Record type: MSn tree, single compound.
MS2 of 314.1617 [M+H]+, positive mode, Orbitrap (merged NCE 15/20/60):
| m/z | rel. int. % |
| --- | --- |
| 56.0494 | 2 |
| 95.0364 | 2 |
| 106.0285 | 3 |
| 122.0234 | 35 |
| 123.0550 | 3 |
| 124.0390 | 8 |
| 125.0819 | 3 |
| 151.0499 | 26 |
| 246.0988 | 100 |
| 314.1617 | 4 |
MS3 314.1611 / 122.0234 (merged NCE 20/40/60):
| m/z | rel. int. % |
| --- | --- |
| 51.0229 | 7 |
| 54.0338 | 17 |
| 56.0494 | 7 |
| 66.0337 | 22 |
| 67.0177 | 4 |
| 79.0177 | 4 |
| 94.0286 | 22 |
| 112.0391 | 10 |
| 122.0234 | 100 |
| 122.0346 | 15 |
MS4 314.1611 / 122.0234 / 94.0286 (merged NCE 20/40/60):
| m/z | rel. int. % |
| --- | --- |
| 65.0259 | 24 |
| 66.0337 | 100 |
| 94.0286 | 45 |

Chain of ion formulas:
C16H20N5O2+, minus C10H16N4 gives C6H4NO2+, minus CO gives C5H4NO+
FORMULA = C16H19N5O2
SMILES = O=C(c1ccc(OC2CCCC2)nc1)N1CC(n2nccn2)C1
